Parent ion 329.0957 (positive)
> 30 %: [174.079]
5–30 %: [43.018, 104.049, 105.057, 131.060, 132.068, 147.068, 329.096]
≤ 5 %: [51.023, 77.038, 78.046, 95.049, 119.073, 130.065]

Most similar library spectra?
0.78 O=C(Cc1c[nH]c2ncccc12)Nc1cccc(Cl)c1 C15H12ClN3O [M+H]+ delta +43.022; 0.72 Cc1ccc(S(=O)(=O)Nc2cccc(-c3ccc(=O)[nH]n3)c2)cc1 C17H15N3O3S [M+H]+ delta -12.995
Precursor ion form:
[M+H]+
Possible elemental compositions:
C17H16N2O3S (+0.8 ppm), C7H12ClF3N10 (-0.9 ppm), C14H20ClF3OS (+2.7 ppm), C20H12F4 (+2.8 ppm), C12H17ClN6OS (+3.4 ppm); 39 CHNOPSFCl formulas within 5 ppm
Which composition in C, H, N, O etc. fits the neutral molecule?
C17H16N2O3S
Assigned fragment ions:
174.079 C10H10N2O+; 132.068 C8H8N2+; 131.060 C8H7N2+; 78.046 C6H6+
List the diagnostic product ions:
77.038 = phenyl
Which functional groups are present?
aniline nitrogen, sulfonamide, benzene ring
Which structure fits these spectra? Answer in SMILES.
Cc1ncc(-c2ccc(NS(=O)(=O)c3ccccc3C)cc2)o1
Which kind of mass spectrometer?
Orbitrap ID-X, MSn scans merged into one pseudo-MS2
Collision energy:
stepped or merged NCE 20/40/45/60
